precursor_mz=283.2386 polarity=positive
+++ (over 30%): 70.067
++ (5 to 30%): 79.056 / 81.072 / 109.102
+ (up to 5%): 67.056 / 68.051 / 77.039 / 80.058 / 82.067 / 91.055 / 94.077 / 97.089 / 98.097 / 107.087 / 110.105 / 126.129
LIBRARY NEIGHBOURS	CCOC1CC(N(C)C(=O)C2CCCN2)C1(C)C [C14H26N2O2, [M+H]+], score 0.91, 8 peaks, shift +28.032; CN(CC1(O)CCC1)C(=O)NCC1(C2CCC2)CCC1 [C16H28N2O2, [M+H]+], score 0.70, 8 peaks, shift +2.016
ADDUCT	[M+H]+
FORMULA	C16H30N2O2
FRAGMENTS	126.129 C8H16N+; 109.102 C8H13+; 81.072 C6H9+; 79.056 C6H7+; 77.039 C6H5+; 70.067 C4H8N+
SMILES	CCOC1CC(NC(=O)CC2CCCN2)C1(CC)CC
INSTRUMENT	Bruker timsTOF Pro 2
COLLISION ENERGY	60 eV
CCS	177.7
